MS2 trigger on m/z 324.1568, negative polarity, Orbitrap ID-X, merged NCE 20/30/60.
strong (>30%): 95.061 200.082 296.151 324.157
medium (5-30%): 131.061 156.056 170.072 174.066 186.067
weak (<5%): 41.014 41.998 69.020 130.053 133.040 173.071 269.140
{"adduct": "[M-H]-", "formula": "C16H19N7O", "smiles": "Cc1cc(C)n(CCNC(=O)c2ccc(C)c(-n3cnnn3)c2)n1", "name": "EiM08-40251"}
